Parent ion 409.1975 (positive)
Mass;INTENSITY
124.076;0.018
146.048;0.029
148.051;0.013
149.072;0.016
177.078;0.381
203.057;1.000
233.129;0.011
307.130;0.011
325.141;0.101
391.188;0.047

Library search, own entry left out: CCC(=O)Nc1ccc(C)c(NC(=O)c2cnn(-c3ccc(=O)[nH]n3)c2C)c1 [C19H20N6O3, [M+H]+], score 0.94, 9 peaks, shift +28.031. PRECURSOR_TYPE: [M+H]+. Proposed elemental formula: C21H24N6O3. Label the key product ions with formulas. 391.188 C21H23N6O2+; 325.141 C16H17N6O2+; 203.057 C9H7N4O2+; 177.078 C8H9N4O+. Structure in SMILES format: Cc1ccc(NC(=O)C(C)(C)C)cc1NC(=O)c1cnn(-c2ccc(=O)[nH]n2)c1C. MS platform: Bruker timsTOF Pro 2. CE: 40 eV. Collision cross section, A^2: 207.3.
